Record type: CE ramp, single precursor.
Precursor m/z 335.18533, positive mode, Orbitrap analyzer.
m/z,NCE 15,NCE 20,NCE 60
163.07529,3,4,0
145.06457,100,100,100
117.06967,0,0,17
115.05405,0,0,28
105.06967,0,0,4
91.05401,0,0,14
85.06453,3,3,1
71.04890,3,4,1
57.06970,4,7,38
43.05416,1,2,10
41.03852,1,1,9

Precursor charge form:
[M+H]+
What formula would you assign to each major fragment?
145.06457 C10H9O+, 117.06967 C9H9+, 115.05405 C9H7+, 91.05401 C7H7+, 57.06970 C4H9+
What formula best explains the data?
C19H26O5
Write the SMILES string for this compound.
CCC(C)C(=O)Oc1cc(C)ccc1C1(COC(=O)C(C)C)CO1
